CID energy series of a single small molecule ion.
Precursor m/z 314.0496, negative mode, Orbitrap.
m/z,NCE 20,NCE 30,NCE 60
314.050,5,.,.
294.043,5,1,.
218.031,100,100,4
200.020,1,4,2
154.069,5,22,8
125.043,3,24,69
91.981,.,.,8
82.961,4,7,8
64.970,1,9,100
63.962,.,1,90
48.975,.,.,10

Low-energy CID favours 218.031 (C8H12NO2S2-), whereas high-energy CID favours 64.970 (HO2S-).
{"adduct": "[M-H]-", "formula": "C11H16F3NO2S2", "smiles": "CC(C)(CNS(=O)(=O)CCC(F)(F)F)c1ccsc1"}
